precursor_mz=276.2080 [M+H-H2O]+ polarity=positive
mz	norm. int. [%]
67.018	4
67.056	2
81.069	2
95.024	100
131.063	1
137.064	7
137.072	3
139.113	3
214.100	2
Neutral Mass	293.2103
Formula	C16H27N3O2
Smiles	CC(C)n1ccc(C(=O)NCC(CO)C2CCCCC2)n1
Instrument	Bruker timsTOF Pro 2
Collision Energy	60 eV
Ccs	170.8
